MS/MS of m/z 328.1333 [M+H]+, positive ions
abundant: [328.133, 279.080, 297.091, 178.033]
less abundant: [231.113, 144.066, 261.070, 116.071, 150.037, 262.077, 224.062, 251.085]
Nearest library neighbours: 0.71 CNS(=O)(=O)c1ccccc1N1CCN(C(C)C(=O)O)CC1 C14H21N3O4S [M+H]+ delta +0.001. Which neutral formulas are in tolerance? C12H15F2N7O2 (+1.5 ppm), C14H21N3O4S (+2.3 ppm), C13H23ClFNO5 (+3.5 ppm); 49 CHNOPSFCl formulas within 10 ppm. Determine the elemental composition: C14H21N3O4S. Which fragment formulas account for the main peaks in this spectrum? 297.091 C13H17N2O4S+; 279.080 C13H15N2O3S+; 251.085 C12H15N2O2S+; 231.113 C13H15N2O2+; 224.062 C10H12N2O2S+; 178.033 C9H8NOS+; 150.037 C8H8NS+; 116.071 C5H10NO2+. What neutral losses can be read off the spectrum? CH5N (methylamine) to 297.091. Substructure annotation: ester; methoxy; tertiary amine; aniline nitrogen; sulfonamide; benzene ring; piperazine. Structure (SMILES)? CNS(=O)(=O)c1ccccc1N1CCN(CC(=O)OC)CC1. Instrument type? Bruker timsTOF Pro 2. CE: 20 eV. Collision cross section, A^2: 169.5.
